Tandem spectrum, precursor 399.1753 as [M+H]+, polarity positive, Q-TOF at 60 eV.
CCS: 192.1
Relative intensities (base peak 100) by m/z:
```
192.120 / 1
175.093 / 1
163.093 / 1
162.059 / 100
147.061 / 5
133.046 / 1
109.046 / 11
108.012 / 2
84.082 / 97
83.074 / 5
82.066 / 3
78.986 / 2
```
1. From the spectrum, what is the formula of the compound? C19H27FN2O4S
2. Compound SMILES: CS(=O)(=O)N1CCCCC1C(=O)N1CCC(O)(Cc2ccc(F)cc2)CC1
